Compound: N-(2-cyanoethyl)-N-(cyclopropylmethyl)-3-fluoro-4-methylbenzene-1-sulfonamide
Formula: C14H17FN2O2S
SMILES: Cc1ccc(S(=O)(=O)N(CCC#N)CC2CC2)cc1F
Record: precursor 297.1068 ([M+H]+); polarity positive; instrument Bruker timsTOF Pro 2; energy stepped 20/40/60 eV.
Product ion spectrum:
**big peaks** 96.081 [C6H10N+], 108.081, 109.045 [C7H6F+], 173.007 [C7H6FO2S+], 297.107 [C14H18FN2O2S+]
**mid-size peaks** 83.030, 106.066 [C7H8N+], 202.034 [C8H9FNO2S+]
Collision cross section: 174.9
